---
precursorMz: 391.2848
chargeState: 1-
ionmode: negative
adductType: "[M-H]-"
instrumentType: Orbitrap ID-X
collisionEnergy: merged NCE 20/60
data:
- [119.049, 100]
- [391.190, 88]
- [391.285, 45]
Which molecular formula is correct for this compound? C24H40O4. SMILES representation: OC(=O)CCC(C)C1CCC2C3C(O)CC4CC(O)CCC4(C)C3CCC12C. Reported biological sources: Homo sapiens.
